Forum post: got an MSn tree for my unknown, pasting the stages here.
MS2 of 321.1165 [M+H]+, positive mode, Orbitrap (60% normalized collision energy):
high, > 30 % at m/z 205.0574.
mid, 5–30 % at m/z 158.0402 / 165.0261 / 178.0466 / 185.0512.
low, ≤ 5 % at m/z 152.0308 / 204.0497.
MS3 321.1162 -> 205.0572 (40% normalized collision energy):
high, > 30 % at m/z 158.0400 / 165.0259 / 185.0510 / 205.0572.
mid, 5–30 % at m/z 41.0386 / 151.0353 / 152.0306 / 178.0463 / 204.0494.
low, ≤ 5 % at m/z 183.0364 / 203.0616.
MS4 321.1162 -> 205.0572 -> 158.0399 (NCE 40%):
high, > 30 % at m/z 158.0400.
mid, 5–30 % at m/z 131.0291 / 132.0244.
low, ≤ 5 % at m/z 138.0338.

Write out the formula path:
C15H15F2N4O2+ -(C4H8N2O2)-> C11H7F2N2+ -(CH2FN)-> C10H5FN+
Q: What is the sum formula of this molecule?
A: C15H14F2N4O2
Q: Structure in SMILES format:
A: COC1CC(c2nnc(C)o2)N(c2c(F)cc(C#N)cc2F)C1
